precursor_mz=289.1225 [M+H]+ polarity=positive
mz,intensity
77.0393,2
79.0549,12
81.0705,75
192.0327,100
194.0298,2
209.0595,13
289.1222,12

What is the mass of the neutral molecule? 288.1142. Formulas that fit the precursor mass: C15H17ClN4 (+3.6 ppm), C10H22F2N2OS2 (+3.7 ppm), C10H22FO6P (+4.9 ppm); 37 CHNOPSFCl formulas within 10 ppm. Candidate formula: C15H17ClN4. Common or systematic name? N-{[2-(4-chlorophenyl)-2H-1,2,3-triazol-4-yl]methyl}bicyclo[3.1.0]hexan-2-amine. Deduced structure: Clc1ccc(-n2ncc(CNC3CCC4CC43)n2)cc1. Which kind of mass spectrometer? Bruker timsTOF Pro 2. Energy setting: 20 eV. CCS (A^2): 175.6.
